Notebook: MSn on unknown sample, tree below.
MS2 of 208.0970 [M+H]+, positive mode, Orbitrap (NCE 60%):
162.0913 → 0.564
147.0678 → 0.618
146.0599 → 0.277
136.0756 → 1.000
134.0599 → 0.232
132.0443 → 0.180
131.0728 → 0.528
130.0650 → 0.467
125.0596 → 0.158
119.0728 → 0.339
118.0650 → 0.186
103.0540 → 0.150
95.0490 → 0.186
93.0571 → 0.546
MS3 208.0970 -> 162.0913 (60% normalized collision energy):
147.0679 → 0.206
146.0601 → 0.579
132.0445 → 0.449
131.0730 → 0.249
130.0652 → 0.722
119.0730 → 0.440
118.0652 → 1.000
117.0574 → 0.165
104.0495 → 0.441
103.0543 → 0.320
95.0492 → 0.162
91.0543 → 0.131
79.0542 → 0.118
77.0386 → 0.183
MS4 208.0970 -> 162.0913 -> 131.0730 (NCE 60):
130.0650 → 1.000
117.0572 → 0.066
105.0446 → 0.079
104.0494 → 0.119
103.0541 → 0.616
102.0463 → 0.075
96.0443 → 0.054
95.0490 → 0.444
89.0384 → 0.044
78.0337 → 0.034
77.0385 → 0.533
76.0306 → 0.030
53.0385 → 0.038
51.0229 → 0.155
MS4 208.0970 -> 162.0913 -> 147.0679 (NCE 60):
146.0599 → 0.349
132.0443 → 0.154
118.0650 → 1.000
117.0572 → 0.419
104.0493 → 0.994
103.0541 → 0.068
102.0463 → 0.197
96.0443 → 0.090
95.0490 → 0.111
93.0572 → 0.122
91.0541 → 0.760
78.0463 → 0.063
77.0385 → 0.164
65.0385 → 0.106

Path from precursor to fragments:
C11H14NO3+ -(CH2O2)-> C10H12NO+ -(CH3O)-> C9H9N+
C11H14NO3+ -(CH2O2)-> C10H12NO+ -(CH3)-> C9H9NO+
Formula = C11H13NO3
Name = 7-Methoxy-1,2,3,4-tetrahydroquinoline-2-carboxylic acid
Smiles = COc1ccc2c(c1)NC(C(=O)O)CC2
